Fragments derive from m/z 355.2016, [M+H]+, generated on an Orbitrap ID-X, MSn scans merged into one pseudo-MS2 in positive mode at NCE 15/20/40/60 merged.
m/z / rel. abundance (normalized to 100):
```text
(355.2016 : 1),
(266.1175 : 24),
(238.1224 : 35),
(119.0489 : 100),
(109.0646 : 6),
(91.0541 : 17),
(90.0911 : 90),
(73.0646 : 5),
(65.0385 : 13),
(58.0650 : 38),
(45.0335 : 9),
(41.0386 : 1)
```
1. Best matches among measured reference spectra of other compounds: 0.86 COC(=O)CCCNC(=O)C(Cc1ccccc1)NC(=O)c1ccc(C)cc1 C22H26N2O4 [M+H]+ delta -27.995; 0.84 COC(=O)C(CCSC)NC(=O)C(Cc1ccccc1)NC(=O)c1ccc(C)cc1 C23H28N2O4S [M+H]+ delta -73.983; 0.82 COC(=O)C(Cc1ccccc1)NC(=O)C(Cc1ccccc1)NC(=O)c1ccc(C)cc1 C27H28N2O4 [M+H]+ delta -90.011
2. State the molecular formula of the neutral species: C21H26N2O3
3. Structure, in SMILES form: COCCCNC(=O)C(Cc1ccccc1)NC(=O)c1ccc(C)cc1
